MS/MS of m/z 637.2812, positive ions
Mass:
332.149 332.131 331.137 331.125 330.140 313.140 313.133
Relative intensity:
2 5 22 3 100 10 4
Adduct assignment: [2M+Na]+
Molecular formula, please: C14H21N5OS
MS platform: Bruker timsTOF Pro 2
CE: 20 eV
CCS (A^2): 244.0
